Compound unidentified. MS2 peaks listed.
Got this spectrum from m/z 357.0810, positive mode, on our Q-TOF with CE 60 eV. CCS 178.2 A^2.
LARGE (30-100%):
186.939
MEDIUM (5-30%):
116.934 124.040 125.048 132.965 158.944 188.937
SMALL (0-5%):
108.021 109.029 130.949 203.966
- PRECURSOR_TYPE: [M+H]+
- Anyone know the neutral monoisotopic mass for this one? 356.0736
- Calculated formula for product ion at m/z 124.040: C6H6NO2+
- From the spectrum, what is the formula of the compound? C15H21BrN2O3
- Deduced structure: Cc1oc(Br)cc1C(=O)NC1CCCC1N1CCC(O)C1
